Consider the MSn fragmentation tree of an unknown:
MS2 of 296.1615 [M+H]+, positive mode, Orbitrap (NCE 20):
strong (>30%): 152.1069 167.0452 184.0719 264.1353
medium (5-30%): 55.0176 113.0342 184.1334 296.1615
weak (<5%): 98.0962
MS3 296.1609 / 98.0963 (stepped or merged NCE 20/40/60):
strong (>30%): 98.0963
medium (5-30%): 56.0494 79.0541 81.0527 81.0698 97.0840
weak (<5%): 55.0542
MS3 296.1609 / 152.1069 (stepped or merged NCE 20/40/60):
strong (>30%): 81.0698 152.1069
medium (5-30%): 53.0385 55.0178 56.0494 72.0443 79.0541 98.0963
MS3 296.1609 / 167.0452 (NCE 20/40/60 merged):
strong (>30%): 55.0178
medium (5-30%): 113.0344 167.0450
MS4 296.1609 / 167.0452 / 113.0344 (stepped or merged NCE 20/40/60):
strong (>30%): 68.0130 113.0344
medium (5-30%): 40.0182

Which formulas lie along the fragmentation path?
C14H22N3O4+, minus C8H10N2O4 gives C6H12N+
C14H22N3O4+, minus C5H8N2O3 gives C9H14NO+
C14H22N3O4+, minus C7H15NO gives C7H7N2O3+, minus C3H2O gives C4H5N2O2+
Q: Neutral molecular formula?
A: C14H21N3O4
Q: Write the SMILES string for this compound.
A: c1cn(CCC(=O)NC2CCCC(OC)C2)c(=O)c(=O)[nH]1
